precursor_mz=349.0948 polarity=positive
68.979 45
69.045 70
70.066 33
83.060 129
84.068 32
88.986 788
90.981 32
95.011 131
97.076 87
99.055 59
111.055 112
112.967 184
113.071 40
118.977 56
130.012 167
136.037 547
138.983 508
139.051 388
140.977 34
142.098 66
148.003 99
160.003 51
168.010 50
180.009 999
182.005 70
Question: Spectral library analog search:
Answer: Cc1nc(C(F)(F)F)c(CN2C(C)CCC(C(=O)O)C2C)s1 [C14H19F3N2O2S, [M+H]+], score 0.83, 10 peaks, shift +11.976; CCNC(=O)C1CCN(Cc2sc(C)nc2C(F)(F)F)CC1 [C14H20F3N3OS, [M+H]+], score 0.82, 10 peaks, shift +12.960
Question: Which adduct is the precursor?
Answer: [M+H]+
Question: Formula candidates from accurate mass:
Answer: C21H11F3N2 (+0.3 ppm), C13H15F3N4O2S (+2.1 ppm), C8H13F5N8S (-8.3 ppm); 112 CHNOPSFCl formulas within 10 ppm
Question: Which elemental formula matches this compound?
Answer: C13H15F3N4O2S
Question: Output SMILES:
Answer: Cc1nc(C(F)(F)F)c(CN2CCN3C(=O)C(=O)NCC3C2)s1
Question: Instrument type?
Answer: Bruker timsTOF Pro 2
Question: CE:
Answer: 60 eV
Question: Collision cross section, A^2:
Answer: 175.5
